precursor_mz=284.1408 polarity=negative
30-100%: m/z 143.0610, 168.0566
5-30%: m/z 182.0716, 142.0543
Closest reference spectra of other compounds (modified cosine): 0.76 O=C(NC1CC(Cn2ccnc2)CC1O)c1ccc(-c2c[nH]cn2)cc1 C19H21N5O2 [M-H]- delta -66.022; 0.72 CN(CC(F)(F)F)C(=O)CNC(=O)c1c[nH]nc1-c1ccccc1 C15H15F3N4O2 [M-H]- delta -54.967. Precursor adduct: [M-H]-. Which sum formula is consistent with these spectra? C16H19N3O2. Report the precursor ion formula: C16H18N3O2-. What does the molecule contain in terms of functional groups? amide; alcohol; benzene ring; imidazole. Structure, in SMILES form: O=C(NCC1(O)CCCC1)c1c[nH]c(-c2ccccc2)n1. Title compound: N-[(1-hydroxycyclopentyl)methyl]-2-phenyl-1H-imidazole-4-carboxamide. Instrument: Bruker timsTOF Pro 2. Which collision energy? 60 eV. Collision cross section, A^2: 179.6.
